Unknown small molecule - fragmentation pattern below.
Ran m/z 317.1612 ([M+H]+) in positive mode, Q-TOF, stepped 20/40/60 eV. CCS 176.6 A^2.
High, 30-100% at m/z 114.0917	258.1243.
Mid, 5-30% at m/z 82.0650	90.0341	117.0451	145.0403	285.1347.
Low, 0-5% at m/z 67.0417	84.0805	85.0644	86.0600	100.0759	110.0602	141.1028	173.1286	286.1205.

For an [M+H]+ ion, the uncharged species has mass 317.1612 - 1.0073 = 316.1539 Da.
37 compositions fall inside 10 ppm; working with C16H20N4O3 (+1.2 ppm; RDBE 9).
Key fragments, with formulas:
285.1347 C15H17N4O2+, loss of methanol (CH4O)
258.1243 C14H16N3O2+, loss of C2H5NO
117.0451 C7H5N2+, loss of C9H16N2O3
114.0917 C6H12NO+, loss of C10H9N3O2
82.0650 C5H8N+, loss of C11H13N3O3
Bond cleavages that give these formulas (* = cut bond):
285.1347 *CC1(C(=O)NC)CCCN1C(=O)Cc1ccc(C#N)nc1
258.1243 *C1(COC)CCCN1C(=O)Cc1ccc(C#N)nc1
117.0451 *Cc1ccc(C#N)nc1
114.0917 *N1CCCC1(*)COC
Solution: 1-[2-(6-cyanopyridin-3-yl)acetyl]-2-(methoxymethyl)-N-methylpyrrolidine-2-carboxamide (C16H20N4O3), SMILES CNC(=O)C1(COC)CCCN1C(=O)Cc1ccc(C#N)nc1.
